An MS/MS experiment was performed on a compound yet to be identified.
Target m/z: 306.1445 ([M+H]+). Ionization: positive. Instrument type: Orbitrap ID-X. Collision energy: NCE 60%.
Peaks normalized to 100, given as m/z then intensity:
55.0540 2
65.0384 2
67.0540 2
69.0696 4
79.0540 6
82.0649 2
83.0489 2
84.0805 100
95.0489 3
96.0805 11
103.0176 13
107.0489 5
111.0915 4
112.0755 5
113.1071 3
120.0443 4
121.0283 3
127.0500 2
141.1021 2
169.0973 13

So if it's [M+H]+, the molecule itself is 306.1445 - 1.0073 = 305.1372 Da.
How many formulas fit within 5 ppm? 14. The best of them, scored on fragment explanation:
C13H21F2N3OS -0.4 ppm, 83%
C15H19N3O4 -1.1 ppm, 93%
C9H20N7O3P +2.3 ppm, 93%
Coverage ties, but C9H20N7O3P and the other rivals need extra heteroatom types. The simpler C15H19N3O4 is right (-1.1 ppm; RDBE 8).
Here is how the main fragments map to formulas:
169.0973 C8H13N2O2+, loss of C7H7NO2
112.0755 C6H10NO+, loss of C9H10N2O3
111.0915 C6H11N2+, loss of C9H9NO4
107.0489 C7H7O+, loss of C8H13N3O3
103.0176 C7H3O+, loss of C8H17N3O3
96.0805 C6H10N+, loss of C9H10N2O4
84.0805 C5H10N+, loss of C10H10N2O4; tetrahydropyridinium (piperidine type)
79.0540 C6H7+, loss of C9H13N3O4
69.0696 C5H9+, loss of C10H11N3O4
Substructure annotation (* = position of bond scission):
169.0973 *CC(=O)NC1C(=O)NCCC1C
112.0755 *C1C(=O)NCCC1C
107.0489 *COc1ccc(*)cc1
103.0176 *C(=O)c1ccc(*)cc1
Hence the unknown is CC1CCNC(=O)C1NC(=O)COc1ccc(C(N)=O)cc1, corresponding to C15H19N3O4.
